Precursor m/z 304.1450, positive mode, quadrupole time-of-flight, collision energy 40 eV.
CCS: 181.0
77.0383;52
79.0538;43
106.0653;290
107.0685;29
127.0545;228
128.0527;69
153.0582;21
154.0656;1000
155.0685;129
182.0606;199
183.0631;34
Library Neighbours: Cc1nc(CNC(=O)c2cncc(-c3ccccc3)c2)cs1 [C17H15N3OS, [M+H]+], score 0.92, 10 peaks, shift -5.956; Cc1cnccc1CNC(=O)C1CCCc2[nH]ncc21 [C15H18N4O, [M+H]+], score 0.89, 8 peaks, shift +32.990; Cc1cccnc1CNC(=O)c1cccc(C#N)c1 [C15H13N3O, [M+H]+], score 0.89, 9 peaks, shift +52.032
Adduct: [M+H]+
Neutral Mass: 303.1372
Formula: C19H17N3O
Fragments: 182.0606 C12H8NO+, 154.0656 C11H8N+, 106.0653 C7H8N+
Smiles: Cc1ccnc(CNC(=O)c2cncc(-c3ccccc3)c2)c1
